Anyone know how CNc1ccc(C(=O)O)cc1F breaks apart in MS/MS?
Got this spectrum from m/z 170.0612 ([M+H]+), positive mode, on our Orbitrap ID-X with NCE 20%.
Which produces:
170.0612:1.000
155.0377:0.606
152.0506:0.183
126.0712:0.277
124.0556:0.021
111.0477:0.075
109.0146:0.032
106.0649:0.030
